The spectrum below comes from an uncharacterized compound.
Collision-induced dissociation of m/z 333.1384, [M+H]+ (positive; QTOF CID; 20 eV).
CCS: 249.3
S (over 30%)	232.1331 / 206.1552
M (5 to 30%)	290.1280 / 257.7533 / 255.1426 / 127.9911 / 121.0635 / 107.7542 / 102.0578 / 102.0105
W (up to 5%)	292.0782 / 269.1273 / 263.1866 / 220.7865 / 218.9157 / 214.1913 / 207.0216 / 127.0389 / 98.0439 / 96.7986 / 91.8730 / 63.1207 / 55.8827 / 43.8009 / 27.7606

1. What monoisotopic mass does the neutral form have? 332.1307
2. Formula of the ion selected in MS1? C16H21N4O2S+
3. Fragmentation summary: 206.1552 C13H20NO+; 127.9911 C3H2N3OS+
4. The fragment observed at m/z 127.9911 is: C3H2N3OS+
5. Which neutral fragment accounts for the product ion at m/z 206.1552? C3HN3OS
6. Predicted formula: C16H20N4O2S
7. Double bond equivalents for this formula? 9
8. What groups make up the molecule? methoxy; urea; benzene ring
9. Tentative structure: COc1ccc(C2CCCCCN2C(=O)Nc2nncs2)cc1
